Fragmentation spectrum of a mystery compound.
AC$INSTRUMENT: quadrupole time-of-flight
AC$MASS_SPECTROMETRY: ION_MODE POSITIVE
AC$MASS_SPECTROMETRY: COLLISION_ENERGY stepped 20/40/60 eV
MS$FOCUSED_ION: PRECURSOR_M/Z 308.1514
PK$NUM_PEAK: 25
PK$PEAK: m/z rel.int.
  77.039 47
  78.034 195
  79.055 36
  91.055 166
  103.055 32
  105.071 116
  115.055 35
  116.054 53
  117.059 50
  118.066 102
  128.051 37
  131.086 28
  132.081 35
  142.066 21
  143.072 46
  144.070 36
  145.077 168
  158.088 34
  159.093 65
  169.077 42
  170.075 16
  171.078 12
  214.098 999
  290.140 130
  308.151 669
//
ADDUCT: [M+H]+
NEUTRAL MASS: 307.1433
PRECURSOR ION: C17H18N5O+
FRAGMENTS: 290.140 C17H16N5+; 214.098 C12H12N3O+; 105.071 C8H9+; 91.055 C7H7+; 78.034 C5H4N+
FORMULA: C17H17N5O
NAME: 2-(2,4-dimethylphenyl)-5-methyl-N-(pyridin-2-yl)-2H-1,2,3-triazole-4-carboxamide
SMILES: Cc1ccc(-n2nc(C)c(C(=O)Nc3ccccn3)n2)c(C)c1
